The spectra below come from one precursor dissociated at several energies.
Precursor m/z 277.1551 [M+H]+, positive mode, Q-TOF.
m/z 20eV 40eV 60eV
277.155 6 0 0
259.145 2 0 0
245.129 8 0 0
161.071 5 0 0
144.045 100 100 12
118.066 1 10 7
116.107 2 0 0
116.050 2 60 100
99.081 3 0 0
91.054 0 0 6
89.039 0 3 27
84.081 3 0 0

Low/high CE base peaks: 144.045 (C9H6NO+) / 116.050 (C8H6N+).
Fragments: 144.045 C9H6NO+; 118.066 C8H8N+; 116.050 C8H6N+
Formula: C15H20N2O3
Smiles: C(=O)(NC(C)(CCO)COC)c1ccc2[nH]ccc2c1
